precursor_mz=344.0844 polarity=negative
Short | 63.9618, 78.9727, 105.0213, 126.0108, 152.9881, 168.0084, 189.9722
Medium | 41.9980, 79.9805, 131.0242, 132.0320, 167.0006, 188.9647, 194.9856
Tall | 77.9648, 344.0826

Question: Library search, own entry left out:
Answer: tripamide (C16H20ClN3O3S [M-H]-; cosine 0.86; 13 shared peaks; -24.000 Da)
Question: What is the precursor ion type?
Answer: [M-H]-
Question: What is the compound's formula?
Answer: C14H20ClN3O3S
Question: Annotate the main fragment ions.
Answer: 79.9805 H2NO2S-; 78.9727 HNO2S-; 77.9648 NO2S-; 41.9980 CNO-
Question: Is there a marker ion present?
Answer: 41.9980 = cyanate
Question: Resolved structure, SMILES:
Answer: c1(C(=O)NN2C(C)CCCC2C)ccc(Cl)c(S(N)(=O)=O)c1
Question: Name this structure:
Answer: clopamide
Question: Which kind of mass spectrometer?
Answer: Orbitrap ID-X
Question: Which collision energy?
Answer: stepped or merged NCE 20/45/60
